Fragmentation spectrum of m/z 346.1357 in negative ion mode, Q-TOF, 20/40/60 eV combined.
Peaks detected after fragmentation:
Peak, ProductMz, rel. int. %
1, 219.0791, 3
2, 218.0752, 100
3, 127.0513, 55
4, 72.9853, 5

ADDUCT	[M-H]-
FORMULA	C16H21N5O2S
SMILES	CCNC(=O)CNC(=O)Nc1nnc(C(C)(C)c2ccccc2)s1
